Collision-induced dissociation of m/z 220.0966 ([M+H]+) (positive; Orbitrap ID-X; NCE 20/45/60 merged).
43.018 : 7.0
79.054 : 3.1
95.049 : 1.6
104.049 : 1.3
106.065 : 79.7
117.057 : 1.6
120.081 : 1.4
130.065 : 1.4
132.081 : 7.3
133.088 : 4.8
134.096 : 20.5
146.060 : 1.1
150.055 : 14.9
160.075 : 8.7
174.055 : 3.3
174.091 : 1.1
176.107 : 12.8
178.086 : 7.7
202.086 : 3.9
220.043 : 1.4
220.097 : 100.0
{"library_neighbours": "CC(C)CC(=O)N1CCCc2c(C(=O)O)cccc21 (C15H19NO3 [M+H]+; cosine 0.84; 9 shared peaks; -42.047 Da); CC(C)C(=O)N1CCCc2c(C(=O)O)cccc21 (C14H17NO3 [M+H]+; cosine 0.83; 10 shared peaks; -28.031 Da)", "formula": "C12H13NO3", "fragments": "150.055 C8H8NO2+; 134.096 C9H12N+; 106.065 C7H8N+", "groups": "carboxylic acid; amide; benzene ring", "smiles": "CC(=O)N1CCCc2cc(C(=O)O)ccc21"}
